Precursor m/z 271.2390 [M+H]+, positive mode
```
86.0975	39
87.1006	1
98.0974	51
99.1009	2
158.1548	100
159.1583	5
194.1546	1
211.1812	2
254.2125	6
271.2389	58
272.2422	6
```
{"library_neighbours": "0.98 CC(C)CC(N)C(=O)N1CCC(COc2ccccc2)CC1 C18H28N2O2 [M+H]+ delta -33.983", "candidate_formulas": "C15H30N2O2 (+3.7 ppm)", "formula": "C15H30N2O2", "smiles": "C(C)COC1CCCN(C(=O)C(N)CC(C)C)CC1", "instrument": "Bruker timsTOF Pro 2", "collision_energy": "stepped 20/40/60 eV", "ccs": "166.2"}
